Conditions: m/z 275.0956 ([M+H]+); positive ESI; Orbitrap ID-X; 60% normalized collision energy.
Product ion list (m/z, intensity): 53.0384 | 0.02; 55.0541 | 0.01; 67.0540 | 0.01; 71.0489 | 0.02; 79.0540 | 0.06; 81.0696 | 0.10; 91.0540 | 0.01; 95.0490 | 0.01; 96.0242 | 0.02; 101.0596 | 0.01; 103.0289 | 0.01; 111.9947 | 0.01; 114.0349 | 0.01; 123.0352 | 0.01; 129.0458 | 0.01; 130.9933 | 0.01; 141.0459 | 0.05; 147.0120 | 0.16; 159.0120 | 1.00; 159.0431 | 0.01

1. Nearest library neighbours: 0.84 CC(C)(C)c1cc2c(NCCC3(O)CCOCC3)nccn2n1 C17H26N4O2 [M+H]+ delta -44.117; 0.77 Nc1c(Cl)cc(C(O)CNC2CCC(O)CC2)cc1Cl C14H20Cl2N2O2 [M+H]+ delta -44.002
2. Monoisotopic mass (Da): 274.0884
3. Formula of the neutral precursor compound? C12H16ClFN2O2
4. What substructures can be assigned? alcohol; pyridine; aryl fluoride; aryl chloride
5. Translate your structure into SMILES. OC1(CCNc2c(F)cncc2Cl)CCOCC1
